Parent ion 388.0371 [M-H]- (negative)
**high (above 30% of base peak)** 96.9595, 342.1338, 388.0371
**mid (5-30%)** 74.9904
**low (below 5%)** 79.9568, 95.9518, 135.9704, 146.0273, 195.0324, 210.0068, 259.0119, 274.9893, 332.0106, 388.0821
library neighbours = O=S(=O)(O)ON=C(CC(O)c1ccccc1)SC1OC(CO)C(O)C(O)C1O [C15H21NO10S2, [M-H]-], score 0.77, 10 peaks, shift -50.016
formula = C11H19NO10S2
diagnostic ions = 96.9595 = hydrogen sulfate
np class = Amino acids and Peptides / Amino acid glycosides
name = Progoitrin
smiles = C=CC(O)CC(=NOS(=O)(=O)O)SC1OC(CO)C(O)C(O)C1O
reported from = Brassica napus, Brassica oleracea, Brassica rapa, Raphanus sativus, among others
instrument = Orbitrap ID-X
collision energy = NCE 20
